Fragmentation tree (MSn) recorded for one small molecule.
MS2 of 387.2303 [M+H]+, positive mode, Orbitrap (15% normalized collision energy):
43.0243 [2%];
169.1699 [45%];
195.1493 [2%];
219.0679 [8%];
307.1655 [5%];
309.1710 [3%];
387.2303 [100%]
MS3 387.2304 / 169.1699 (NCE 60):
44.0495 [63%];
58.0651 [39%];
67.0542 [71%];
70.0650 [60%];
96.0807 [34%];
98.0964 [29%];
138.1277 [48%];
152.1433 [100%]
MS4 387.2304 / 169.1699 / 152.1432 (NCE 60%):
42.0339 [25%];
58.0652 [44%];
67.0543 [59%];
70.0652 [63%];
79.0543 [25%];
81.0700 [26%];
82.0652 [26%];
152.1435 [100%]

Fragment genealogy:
C20H28FN6O+, minus C10H7FN4O gives C10H21N2+, minus H3N gives C10H18N+
- Top-ranked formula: C20H27FN6O
- Can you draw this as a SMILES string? CN1CCC(C2CCN(C(=O)NCc3nc(-c4ccc(F)cc4)n[nH]3)C2)CC1
